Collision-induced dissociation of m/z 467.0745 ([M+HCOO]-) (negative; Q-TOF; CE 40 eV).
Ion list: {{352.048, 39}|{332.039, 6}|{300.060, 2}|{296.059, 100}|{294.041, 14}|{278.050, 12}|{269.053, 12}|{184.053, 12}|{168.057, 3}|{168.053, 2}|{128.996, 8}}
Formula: C19H14ClF3N4O2
Name: 1-[1-(4-chlorophenyl)-1H-1,3-benzodiazole-6-carbonyl]-3-(2,2,2-trifluoroethyl)imidazolidin-4-one
Smiles: O=C1CN(C(=O)c2ccc3ncn(-c4ccc(Cl)cc4)c3c2)CN1CC(F)(F)F
